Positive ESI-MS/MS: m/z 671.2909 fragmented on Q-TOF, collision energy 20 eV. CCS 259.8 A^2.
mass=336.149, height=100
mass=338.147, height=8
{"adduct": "[2M+H]+", "neutral_mass": "335.1416", "formula": "C15H21N5O2S"}
